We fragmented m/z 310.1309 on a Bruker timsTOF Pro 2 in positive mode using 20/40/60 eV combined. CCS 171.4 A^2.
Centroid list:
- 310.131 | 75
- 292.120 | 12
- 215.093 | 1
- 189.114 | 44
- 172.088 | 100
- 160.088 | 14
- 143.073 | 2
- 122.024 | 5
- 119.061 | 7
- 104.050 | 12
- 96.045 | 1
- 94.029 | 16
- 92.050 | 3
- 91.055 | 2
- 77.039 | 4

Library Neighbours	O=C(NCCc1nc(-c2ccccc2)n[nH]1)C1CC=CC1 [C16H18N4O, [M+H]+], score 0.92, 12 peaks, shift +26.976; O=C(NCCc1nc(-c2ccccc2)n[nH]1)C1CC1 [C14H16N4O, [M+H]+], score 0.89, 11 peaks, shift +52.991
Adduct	[M+H]+
Formula	C16H15N5O2
Precursor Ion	C16H16N5O2+
Smiles	O=C(NCCc1nc(-c2ccccc2)n[nH]1)c1ncccc1O
